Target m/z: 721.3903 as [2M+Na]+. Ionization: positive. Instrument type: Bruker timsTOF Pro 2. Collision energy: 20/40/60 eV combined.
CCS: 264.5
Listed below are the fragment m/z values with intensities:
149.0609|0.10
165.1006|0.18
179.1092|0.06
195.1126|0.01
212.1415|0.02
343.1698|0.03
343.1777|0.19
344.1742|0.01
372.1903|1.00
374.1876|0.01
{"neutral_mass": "349.2002", "formula": "C18H27N3O4", "fragments": "372.1903 C18H27N3NaO4+, 165.1006 C7H14N2NaO+, 149.0609 C9H9O2+", "groups": "ester; amide; methoxy", "smiles": "CCCc1c(C(=O)N2CCCN(C(C)=O)CC2)[nH]c(C)c1C(=O)OC"}
